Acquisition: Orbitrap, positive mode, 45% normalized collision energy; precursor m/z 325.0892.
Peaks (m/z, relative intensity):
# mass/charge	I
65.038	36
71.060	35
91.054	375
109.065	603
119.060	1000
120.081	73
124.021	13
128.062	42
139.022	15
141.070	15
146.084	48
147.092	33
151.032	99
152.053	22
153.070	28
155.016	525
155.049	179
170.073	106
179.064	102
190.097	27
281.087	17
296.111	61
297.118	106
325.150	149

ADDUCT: [M+H]+
FORMULA: C19H16O3S
SMILES: c1cc(S(=O)(=O)CC(=O)c2ccc3ccccc3c2)ccc1C
NAME: 1-(2-Naphthyl)-2-tosylethanone
